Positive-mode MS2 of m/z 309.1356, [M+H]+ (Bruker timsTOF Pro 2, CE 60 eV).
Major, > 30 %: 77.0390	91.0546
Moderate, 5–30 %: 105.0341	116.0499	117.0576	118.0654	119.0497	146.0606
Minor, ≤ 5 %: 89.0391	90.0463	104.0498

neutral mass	308.1273
precursor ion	C17H17N4O2+
fragments	105.0341 C7H5O+; 91.0546 C7H7+; 77.0390 C6H5+
diagnostic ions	105.0341 = benzoyl, 77.0390 = phenyl
formula	C17H16N4O2
rdbe	12
groups	amide, aniline nitrogen, benzene ring
smiles	O=C(N)c1cccc(C)c1NCc1noc(-c2ccccc2)n1
name	3-methyl-2-{[(5-phenyl-1,2,4-oxadiazol-3-yl)methyl]amino}benzamide
